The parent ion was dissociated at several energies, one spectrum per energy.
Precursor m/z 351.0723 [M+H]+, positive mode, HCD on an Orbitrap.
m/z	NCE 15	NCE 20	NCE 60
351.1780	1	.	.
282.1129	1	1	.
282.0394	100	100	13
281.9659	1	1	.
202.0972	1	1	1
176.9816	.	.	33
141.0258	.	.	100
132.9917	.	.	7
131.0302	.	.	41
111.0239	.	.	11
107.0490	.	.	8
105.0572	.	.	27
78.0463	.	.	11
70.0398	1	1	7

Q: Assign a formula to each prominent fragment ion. 282.0394 C13H10F2NO2S+; 176.9816 C6H3F2O2S+. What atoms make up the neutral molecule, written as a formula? C15H12F2N4O2S. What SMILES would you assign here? O=S(=O)(Nc1ccc(Cn2cncn2)cc1)c1cc(F)cc(F)c1. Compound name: 3,5-DIFLUORO-N-{4-[(1H-1,2,4-TRIAZOL-1-YL)METHYL]PHENYL}BENZENE-1-SULFONAMIDE.
